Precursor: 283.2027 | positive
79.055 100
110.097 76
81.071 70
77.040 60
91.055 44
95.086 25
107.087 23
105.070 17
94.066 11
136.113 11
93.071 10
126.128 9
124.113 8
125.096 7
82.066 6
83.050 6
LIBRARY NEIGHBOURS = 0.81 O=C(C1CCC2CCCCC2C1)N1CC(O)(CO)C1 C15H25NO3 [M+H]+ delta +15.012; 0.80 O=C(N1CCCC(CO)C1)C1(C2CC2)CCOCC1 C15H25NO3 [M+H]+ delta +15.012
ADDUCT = [M+H]+
FORMULA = C15H26N2O3
FRAGMENTS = 110.097 C7H12N+, 91.055 C7H7+, 81.071 C6H9+, 79.055 C6H7+, 77.040 C6H5+
RDBE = 4
SMILES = NC(=O)C1(CNC2CCOC23CCCC3)CCOCC1
INSTRUMENT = Bruker timsTOF Pro 2
COLLISION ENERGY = 60 eV
